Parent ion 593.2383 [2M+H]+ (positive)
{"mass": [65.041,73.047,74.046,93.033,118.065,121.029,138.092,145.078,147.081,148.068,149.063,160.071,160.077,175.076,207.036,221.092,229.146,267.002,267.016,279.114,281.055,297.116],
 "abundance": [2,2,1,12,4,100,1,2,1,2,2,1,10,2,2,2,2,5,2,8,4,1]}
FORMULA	C17H16N2O3
PRECURSOR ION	C34H33N4O6+
SMILES	O=C1CC(CNC(=O)c2cccc(O)c2)c2ccccc2N1
INSTRUMENT	Bruker timsTOF Pro 2
COLLISION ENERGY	60 eV
CCS	234.1
